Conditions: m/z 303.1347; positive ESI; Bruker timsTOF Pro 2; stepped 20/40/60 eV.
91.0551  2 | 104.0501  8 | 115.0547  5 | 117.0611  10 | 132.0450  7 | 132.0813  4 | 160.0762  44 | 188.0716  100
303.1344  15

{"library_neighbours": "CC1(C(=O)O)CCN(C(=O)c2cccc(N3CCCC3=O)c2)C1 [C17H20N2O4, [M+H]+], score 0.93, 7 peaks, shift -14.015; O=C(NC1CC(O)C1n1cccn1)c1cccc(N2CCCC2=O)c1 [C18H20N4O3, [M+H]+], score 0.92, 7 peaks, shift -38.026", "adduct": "[M+H]+", "neutral_mass": "302.1267", "candidate_formulas": "C16H18N2O4 (+2.5 ppm), C19H17F3 (-2.7 ppm), C15H23ClO4 (-3.5 ppm), C11H24FO6P (-6.7 ppm), C11H16F2N6O2 (-9.5 ppm); 40 CHNOPSFCl formulas within 10 ppm", "formula": "C16H18N2O4", "fragments": "188.0716 C11H10NO2+; 160.0762 C10H10NO+; 104.0501 C7H6N+", "groups": "carboxylic acid, amide, lactam, benzene ring, pyrrolidine", "smiles": "O=C1CCCN1c1cccc(C(=O)N2CCC(C(=O)O)C2)c1", "name": "1-[3-(2-oxopyrrolidin-1-yl)benzoyl]pyrrolidine-3-carboxylic acid"}
